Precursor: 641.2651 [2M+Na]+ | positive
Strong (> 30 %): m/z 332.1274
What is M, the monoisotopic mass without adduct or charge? 309.1376. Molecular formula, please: C16H20FNO4. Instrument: Bruker timsTOF Pro 2. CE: 40 eV. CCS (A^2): 234.0.
